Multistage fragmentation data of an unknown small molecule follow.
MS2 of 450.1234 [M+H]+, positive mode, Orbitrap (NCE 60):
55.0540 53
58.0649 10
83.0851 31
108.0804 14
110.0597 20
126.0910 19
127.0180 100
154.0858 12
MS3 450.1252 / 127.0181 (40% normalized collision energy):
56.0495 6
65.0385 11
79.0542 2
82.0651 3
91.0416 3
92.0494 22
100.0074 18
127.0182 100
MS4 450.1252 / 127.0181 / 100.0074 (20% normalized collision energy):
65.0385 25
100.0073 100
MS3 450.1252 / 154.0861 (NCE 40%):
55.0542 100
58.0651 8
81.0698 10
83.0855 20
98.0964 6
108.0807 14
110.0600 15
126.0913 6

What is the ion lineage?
C21H25ClN3O4S+, minus C12H22ClN3O3S gives C9H3O+
C21H25ClN3O4S+, minus C13H13ClN2O2S gives C8H12NO2+
Q: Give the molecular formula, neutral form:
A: C21H24ClN3O4S
Q: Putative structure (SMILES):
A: CCC1CC(C(=O)Nc2ccc(C)c(S(=O)(=O)Nc3ccc(Cl)cc3)c2)CC(=O)N1
